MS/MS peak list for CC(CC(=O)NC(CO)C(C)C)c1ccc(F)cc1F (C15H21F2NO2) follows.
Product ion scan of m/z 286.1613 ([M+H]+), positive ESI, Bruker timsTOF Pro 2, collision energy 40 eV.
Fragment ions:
[69.070 3 C5H9+ | 101.039 11 C8H5+ | 104.107 8 C5H14NO+ | 121.045 25 | 127.036 8 C7H5F2+ | 141.052 100 C8H7F2+]
CCS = 160.4
